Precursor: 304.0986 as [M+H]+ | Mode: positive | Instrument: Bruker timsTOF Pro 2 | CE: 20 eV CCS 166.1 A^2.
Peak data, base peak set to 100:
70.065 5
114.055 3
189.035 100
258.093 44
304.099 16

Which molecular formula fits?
C16H14FNO4
Assigned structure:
Fc1ccccc1-c1ccc(C(=O)N2CCCC2C(=O)O)o1
